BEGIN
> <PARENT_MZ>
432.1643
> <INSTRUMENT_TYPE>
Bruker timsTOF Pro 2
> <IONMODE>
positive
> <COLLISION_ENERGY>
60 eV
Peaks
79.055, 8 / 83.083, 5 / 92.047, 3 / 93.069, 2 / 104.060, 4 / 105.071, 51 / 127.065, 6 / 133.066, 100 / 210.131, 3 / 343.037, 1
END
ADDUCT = [M+Na]+
FORMULA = C21H23N5O4
SMILES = Cc1cc(C)cc(C(=O)N2CCCC(c3nc(-c4cn(C)c(=O)[nH]c4=O)no3)C2)c1
